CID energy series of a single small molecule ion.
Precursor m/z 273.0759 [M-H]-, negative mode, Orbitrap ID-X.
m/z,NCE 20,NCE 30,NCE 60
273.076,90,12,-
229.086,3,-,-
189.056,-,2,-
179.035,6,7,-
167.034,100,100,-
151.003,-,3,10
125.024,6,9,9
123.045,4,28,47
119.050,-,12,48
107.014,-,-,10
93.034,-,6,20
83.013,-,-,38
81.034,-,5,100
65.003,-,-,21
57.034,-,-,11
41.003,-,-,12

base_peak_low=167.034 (C8H7O4-); base_peak_high=81.034 (C5H5O-)
{"formula": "C15H14O5", "np_class": "Shikimates and Phenylpropanoids > Flavonoids > Chalcones", "smiles": "O=C(CCc1ccc(O)cc1)c1c(O)cc(O)cc1O", "name": "phloretin", "reported_from": "Vicia faba, Malus pumila and 9 more"}
